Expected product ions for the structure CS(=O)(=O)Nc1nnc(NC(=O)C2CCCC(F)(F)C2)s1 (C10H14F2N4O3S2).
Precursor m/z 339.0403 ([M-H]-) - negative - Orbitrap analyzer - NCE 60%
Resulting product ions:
strong (>30%): 115.0079 [C2H3N4S-]
medium (5-30%): 57.9752 72.9861 114.0001 118.9916 167.0621 183.0116 187.0683
